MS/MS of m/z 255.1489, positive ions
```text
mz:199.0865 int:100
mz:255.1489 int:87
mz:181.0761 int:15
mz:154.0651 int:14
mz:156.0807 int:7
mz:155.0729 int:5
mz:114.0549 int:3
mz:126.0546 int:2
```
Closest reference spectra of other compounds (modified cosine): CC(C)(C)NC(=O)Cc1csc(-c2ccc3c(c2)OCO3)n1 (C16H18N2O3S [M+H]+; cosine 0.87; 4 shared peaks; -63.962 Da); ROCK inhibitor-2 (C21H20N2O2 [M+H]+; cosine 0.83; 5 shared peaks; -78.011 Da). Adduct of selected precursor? [M+H]+. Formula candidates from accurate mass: C6H16F2N8O (+0.4 ppm), C16H18N2O (-1.1 ppm), C8H22N4O3S (+1.4 ppm), C8H20ClFN6 (-2.3 ppm), C9H15FN8 (+4.9 ppm); 6 CHNOPSFCl formulas within 5 ppm. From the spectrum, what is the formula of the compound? C16H18N2O. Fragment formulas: 199.0865 C12H11N2O+; 181.0761 C12H9N2+; 156.0807 C11H10N+; 155.0729 C11H9N+; 154.0651 C11H8N+. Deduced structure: c1cc(-c2cccc(C(=O)NC(C)(C)C)c2)ccn1. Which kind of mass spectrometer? Orbitrap ID-X. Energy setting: merged NCE 20/45/60.
